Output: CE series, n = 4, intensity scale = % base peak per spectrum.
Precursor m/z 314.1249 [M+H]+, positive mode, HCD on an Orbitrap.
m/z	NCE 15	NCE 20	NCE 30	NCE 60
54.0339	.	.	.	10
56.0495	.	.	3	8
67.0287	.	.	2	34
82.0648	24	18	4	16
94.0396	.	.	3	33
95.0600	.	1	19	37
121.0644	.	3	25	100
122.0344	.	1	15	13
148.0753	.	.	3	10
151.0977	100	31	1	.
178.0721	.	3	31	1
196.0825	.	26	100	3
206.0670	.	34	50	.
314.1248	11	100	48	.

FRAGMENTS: 206.0670 C8H8N5O2+; 178.0721 C7H8N5O+; 121.0644 C8H9O+
FORMULA: C15H15N5O3
SMILES: CCn1nnc2c(=O)n(CC(=O)c3ccc(OC)cc3)cnc21
